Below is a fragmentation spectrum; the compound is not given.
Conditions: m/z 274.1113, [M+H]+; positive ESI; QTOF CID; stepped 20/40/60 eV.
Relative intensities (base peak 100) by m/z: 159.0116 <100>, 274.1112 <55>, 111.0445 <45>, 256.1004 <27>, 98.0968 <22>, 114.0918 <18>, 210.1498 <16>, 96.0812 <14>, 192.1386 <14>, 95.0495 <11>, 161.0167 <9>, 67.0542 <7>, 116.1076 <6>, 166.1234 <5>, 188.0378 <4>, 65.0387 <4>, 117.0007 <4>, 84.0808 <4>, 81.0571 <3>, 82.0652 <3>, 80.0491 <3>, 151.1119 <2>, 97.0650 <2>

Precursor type [M+H]+; M(neutral) = 274.1113 - 1.0073 = 273.1040 Da.
The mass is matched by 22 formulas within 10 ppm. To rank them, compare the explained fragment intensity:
C12H19NO4S +2.0 ppm, 97%
C10H13F2N5O2 +1.1 ppm, 88%
C12H17ClFN3O -1.4 ppm, 80%
C13H12FN5O +5.3 ppm, 72%
Formula C12H19NO4S matches the most product ion signal (+2.0 ppm, 4 rings plus double bonds).
Peak-by-peak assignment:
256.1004 C12H18NO3S+, loss of water (H2O)
161.0167 C5H7NO3S+, loss of C7H13O
159.0116 C6H7O3S+, loss of C6H13NO
114.0918 C6H12NO+, loss of C6H8O3S
98.0968 C6H12N+, loss of C6H8O4S
96.0812 C6H10N+, loss of C6H10O4S
95.0495 C6H7O+, loss of C6H13NO3S
Final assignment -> [(3S,4S)-1-[(2,5-dimethylfuran-3-yl)sulfonyl]-4-methylpyrrolidin-3-yl]methanol, C12H19NO4S, Cc1cc(S(=O)(=O)N2CC(C)C(CO)C2)c(C)o1
